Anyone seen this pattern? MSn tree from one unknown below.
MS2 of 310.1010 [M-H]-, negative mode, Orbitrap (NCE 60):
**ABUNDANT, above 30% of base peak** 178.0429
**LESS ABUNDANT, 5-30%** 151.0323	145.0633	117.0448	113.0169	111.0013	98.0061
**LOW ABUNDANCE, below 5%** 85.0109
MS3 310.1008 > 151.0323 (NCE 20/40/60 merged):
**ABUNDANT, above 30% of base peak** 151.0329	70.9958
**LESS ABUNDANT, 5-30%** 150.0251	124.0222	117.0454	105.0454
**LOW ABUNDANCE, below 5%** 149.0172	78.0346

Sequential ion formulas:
C17H16N3OS- -(C10H9NO)-> C7H7N2S-
Which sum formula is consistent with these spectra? C17H17N3OS. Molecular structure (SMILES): Cc1sc(-c2ccn[nH]2)cc1NC(=O)CCc1ccccc1. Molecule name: N-[2-METHYL-5-(1H-PYRAZOL-5-YL)THIOPHEN-3-YL]-3-PHENYLPROPANAMIDE.
